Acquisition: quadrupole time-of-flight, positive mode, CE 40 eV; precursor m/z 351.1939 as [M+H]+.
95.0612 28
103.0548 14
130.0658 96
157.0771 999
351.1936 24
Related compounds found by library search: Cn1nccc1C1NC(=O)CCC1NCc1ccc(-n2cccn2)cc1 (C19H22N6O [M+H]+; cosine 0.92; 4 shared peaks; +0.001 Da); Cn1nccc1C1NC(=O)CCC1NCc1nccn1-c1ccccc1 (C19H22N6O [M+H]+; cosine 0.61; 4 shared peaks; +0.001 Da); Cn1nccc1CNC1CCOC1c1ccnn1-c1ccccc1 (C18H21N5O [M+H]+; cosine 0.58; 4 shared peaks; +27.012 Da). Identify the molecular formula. C19H22N6O. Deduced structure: Cn1nccc1C1NC(=O)CCC1NCc1ccc(-n2ccnc2)cc1.
